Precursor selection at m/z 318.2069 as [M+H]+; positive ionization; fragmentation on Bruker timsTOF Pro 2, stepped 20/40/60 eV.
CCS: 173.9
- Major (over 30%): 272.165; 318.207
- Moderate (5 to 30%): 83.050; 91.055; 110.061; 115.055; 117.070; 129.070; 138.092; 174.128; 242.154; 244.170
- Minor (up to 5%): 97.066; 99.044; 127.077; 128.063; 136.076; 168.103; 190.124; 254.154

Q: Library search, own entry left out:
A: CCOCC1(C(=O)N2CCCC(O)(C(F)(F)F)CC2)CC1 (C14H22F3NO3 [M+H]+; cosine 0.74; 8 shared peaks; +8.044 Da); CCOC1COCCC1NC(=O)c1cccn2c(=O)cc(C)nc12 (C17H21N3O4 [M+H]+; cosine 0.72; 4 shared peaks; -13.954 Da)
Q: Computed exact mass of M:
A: 317.1991
Q: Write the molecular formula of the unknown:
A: C19H27NO3
Q: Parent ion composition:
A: C19H28NO3+
Q: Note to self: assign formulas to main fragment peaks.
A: 272.165 C17H22NO2+, 242.154 C16H20NO+, 174.128 C12H16N+, 138.092 C8H12NO+, 115.055 C9H7+, 110.061 C6H8NO+, 91.055 C7H7+, 83.050 C5H7O+
Q: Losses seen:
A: C2H6O (ethanol) to 272.165
Q: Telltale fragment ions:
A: 91.055 = benzyl/tropylium
Q: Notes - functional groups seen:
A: amide, alcohol, benzene ring, piperidine
Q: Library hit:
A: [(3R,4R)-1-[1-(ethoxymethyl)cyclopropanecarbonyl]-4-phenylpiperidin-3-yl]methanol
Q: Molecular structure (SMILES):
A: O=C(N1CCC(c2ccccc2)C(CO)C1)C1(COCC)CC1
